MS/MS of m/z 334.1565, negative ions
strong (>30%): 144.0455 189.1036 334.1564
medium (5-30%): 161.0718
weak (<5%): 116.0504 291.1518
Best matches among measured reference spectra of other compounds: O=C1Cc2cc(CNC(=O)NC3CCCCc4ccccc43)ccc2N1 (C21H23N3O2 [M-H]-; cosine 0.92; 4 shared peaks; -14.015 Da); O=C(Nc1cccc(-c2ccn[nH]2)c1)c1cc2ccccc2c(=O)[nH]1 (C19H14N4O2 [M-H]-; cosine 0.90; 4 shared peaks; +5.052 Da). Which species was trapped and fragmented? [M-H]-. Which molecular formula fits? C20H21N3O2. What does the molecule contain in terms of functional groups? lactam, urea, benzene ring. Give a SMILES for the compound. O=C1Cc2cc(CNC(=O)NCC3CC3c3ccccc3)ccc2N1. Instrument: Bruker timsTOF Pro 2. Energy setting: stepped 20/40/60 eV. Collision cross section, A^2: 181.5.
